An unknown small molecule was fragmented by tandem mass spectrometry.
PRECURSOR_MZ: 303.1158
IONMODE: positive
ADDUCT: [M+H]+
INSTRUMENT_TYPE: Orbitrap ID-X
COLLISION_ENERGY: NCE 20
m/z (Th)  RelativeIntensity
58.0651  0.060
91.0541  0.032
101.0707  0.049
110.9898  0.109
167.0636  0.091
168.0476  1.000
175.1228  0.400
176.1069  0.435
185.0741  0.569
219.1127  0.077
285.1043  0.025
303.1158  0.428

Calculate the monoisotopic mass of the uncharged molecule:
302.1089
What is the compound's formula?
C16H18N2O2S
Inferred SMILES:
O=C(Cc1ccccc1)NCCCNC(=O)c1cccs1
